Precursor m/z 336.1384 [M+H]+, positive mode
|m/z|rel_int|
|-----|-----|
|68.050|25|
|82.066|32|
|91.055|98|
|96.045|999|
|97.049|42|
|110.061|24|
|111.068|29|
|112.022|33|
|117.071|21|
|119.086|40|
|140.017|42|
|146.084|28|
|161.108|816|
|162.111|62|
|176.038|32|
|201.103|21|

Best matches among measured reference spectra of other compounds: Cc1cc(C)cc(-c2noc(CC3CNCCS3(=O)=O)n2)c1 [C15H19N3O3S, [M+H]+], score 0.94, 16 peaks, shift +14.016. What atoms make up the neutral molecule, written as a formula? C16H21N3O3S. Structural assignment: CC(C)c1ccc(-c2noc(CC3CNCCS3(=O)=O)n2)cc1. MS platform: Bruker timsTOF Pro 2. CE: 40 eV. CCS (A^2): 180.6.
